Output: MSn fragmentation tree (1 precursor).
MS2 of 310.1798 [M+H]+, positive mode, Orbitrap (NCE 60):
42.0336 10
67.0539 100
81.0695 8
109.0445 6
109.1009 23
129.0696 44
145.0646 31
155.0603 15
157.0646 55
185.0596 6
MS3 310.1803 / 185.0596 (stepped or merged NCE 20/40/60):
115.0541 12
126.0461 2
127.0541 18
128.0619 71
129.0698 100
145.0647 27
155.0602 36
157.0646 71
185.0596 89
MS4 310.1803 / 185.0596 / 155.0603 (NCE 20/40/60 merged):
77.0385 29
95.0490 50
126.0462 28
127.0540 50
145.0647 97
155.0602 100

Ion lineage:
C20H24NO2+, minus C8H15N gives C12H9O2+
Q: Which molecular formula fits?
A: C20H23NO2
Q: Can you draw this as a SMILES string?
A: O=C(COc1ccc2ccccc2c1)NCCC1=CCCCC1
